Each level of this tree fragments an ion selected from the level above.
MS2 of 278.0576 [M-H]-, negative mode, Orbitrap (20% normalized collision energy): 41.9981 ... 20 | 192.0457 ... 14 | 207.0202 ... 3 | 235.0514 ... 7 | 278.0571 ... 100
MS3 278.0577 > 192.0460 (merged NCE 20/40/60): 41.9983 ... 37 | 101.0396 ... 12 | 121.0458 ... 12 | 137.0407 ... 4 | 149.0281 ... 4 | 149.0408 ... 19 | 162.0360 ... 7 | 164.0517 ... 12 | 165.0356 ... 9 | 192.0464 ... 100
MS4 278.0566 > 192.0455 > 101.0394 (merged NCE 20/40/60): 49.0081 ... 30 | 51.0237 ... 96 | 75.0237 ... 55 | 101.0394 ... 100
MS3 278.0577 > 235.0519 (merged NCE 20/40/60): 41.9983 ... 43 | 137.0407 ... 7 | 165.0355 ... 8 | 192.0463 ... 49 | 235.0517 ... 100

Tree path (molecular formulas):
C12H9FN3O4- -(C2H2N2O2)-> C10H7FNO2- -(C2H2FNO2)-> C8H5-
C12H9FN3O4- -(CHNO)-> C11H8FN2O3-
Which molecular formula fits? C12H10FN3O4. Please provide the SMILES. NC(=O)C1CC2(NC(=O)NC2=O)c2cc(F)ccc2O1. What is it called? Fidarestat.
